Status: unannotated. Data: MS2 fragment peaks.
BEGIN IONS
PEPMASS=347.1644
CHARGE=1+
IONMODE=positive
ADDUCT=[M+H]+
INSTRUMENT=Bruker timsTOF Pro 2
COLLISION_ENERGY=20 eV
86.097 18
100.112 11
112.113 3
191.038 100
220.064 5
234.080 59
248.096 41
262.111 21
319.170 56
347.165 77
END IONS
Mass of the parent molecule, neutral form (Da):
346.1560
Give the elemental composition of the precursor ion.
C18H24ClN4O+
Key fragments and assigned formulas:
319.170 C17H24ClN4+; 262.111 C14H17ClN3+; 248.096 C13H15ClN3+; 234.080 C12H13ClN3+; 191.038 C10H8ClN2+
m/z 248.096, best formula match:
C13H15ClN3+
So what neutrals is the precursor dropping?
CO (carbon monoxide) to 319.170
Formula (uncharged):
C18H23ClN4O
Ring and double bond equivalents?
9
List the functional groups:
lactam, tertiary amine, benzene ring, pyrazole, aryl chloride
What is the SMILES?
CCCN1CCCN(Cc2ccn(-c3ccc(Cl)cc3)n2)CC1=O
What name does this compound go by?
4-{[1-(4-chlorophenyl)-1H-pyrazol-3-yl]methyl}-1-propyl-1,4-diazepan-2-one
